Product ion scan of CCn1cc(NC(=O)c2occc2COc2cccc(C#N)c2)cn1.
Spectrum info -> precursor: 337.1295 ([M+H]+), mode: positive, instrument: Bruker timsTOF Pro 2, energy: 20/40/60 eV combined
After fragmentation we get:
MZ 218.094 INT 1.00 C11H12N3O2+
MZ 150.067 INT 0.32 C7H8N3O+
MZ 109.029 INT 0.18 C6H5O2+
MZ 337.131 INT 0.13 C18H17N4O3+
MZ 122.036 INT 0.12 C5H4N3O+
MZ 190.062 INT 0.11 C9H8N3O2+
MZ 163.052 INT 0.08
MZ 189.055 INT 0.08
MZ 173.035 INT 0.06 C9H5N2O2+
MZ 136.041 INT 0.06
MZ 201.067 INT 0.05 C11H9N2O2+
MZ 134.024 INT 0.05
MZ 148.049 INT 0.04 C7H6N3O+
MZ 174.053 INT 0.03
MZ 175.051 INT 0.03 C9H7N2O2+
